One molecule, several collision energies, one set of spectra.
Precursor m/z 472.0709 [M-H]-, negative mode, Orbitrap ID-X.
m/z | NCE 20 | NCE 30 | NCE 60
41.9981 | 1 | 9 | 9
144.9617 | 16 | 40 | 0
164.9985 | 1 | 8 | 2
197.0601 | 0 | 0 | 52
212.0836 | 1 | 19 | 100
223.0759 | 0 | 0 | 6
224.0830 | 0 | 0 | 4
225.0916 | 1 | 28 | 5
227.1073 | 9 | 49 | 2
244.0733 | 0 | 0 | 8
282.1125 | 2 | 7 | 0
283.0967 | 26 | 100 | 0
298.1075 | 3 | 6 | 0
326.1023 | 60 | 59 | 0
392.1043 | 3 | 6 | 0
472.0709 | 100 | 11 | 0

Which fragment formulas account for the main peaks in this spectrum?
326.1023 C18H16NO5-; 283.0967 C17H15O4-; 227.1073 C15H15O2-; 225.0916 C15H13O2-; 197.0601 C13H9O2-; 144.9617 C6H3Cl2-
What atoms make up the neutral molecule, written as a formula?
C24H21Cl2NO5
What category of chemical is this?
Carboxylic acids and derivatives / Amino acids, peptides, and analogues
Report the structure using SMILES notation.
COc1cccc(OC)c1-c1ccc(CC(NC(=O)c2c(Cl)cccc2Cl)C(=O)O)cc1
